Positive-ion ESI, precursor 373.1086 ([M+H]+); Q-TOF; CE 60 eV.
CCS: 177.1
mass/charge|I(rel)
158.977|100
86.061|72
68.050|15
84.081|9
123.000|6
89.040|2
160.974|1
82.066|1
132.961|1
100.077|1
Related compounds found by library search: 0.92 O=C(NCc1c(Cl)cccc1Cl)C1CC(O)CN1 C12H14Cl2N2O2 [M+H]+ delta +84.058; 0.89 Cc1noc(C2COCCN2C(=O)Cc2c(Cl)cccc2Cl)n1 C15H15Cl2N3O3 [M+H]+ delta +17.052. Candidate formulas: C11H20N2O12 (-0.8 ppm), C17H22Cl2N2O3 (+1.5 ppm), C15H27Cl2O4P (-2.9 ppm), C11H22ClF4N2O3P (+5.5 ppm); 139 CHNOPSFCl formulas within 10 ppm. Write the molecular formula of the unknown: C17H22Cl2N2O3. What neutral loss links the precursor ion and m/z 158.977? C10H18N2O3. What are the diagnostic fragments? 84.081 = tetrahydropyridinium (piperidine type). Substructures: amide, alcohol, secondary amine, benzene ring, piperidine, pyrrolidine, aryl chloride. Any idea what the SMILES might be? O=C(C1CC(O)CN1)N1CCC(OCc2ccc(Cl)c(Cl)c2)CC1.
